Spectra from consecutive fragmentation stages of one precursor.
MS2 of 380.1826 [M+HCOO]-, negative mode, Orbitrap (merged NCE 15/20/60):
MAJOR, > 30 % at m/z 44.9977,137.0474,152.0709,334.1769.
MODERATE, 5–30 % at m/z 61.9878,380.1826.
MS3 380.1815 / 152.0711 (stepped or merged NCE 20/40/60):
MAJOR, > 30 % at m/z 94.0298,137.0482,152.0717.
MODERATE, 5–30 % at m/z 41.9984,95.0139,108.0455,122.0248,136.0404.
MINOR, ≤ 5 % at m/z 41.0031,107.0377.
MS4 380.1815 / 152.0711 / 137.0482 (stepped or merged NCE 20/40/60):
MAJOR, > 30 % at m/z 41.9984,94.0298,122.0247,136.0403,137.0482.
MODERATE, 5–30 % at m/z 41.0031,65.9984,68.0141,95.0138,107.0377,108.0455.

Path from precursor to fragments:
C18H26N3O6-, minus C10H16N2O4 gives C8H10NO2-, minus CH3 gives C7H7NO2-
FORMULA: C17H25N3O4
SMILES: COc1cc(NC(=O)NC2CN(C3CCOCC3)C2)cc(OC)c1
